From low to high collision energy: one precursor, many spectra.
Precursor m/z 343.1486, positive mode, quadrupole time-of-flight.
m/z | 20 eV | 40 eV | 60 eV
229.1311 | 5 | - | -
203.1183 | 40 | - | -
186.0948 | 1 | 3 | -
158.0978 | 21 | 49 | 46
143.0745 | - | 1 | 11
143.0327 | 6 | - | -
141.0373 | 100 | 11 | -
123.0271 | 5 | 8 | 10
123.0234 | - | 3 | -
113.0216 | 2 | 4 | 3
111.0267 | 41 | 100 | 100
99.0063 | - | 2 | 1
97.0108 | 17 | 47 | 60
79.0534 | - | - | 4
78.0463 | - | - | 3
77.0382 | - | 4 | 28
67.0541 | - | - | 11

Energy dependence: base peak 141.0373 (C7H9OS+) at low CE -> 111.0267 (C6H7S+) at high CE.
{"adduct": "[M+H]+", "formula": "C19H22N2O2S", "smiles": "CCc1cccc2c(CC(=O)NC(CCO)c3cccs3)c[nH]c12"}
